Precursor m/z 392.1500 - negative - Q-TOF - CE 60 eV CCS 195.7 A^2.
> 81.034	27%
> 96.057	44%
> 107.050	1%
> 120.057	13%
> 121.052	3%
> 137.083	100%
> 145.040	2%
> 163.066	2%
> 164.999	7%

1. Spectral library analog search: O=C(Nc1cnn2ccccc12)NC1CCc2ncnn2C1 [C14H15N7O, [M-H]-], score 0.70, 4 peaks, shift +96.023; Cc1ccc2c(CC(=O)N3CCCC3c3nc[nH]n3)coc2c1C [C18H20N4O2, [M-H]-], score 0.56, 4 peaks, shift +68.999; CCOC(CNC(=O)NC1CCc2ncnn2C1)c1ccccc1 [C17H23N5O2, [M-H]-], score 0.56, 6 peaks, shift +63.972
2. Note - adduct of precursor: [M+HCOO]-
3. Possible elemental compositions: C14H22F5NO3 (-0.5 ppm), C17H22ClN5O (+1.5 ppm), C18H17N7O (+6.7 ppm), C12H19F6N5 (-7.7 ppm); 59 CHNOPSFCl formulas within 10 ppm
4. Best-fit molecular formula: C17H22ClN5O
5. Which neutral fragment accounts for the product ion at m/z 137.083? C12H14ClNO3
6. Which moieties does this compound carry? urea, benzene ring, aryl chloride
7. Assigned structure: CC(C)C(NC(=O)NC1CCc2ncnn2C1)c1ccccc1Cl
8. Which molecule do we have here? 1-[1-(2-chlorophenyl)-2-methylpropyl]-3-{5H,6H,7H,8H-[1,2,4]triazolo[1,5-a]pyridin-6-yl}urea
